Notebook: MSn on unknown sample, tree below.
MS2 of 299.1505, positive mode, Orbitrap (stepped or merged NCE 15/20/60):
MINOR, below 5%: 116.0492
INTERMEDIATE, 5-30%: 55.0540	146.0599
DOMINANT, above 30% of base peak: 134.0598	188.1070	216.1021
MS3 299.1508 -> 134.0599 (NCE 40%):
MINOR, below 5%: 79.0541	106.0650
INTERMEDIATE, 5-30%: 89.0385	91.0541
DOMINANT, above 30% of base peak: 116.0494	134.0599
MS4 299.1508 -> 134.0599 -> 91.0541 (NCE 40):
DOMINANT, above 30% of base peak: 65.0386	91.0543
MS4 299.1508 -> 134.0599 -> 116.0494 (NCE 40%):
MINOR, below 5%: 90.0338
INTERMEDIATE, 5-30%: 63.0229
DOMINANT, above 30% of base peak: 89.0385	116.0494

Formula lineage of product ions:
C16H19N4O2+ -(C8H11N3O)-> C8H8NO+ -(CHNO)-> C7H7+
C16H19N4O2+ -(C8H11N3O)-> C8H8NO+ -(H2O)-> C8H6N+
What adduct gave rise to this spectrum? [M+H]+
Neutral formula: C16H18N4O2
SMILES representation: CC(C)C(C(=O)Nc1cn[nH]c1)N1Cc2ccccc2C1=O
